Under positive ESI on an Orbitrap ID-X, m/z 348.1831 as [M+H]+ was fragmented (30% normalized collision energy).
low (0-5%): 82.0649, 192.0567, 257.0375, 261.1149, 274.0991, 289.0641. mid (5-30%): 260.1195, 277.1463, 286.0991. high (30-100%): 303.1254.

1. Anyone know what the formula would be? C17H22FN5O2
2. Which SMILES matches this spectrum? CCNC(=O)N1CCC(Cc2n[nH]c(=O)n2-c2ccccc2F)CC1
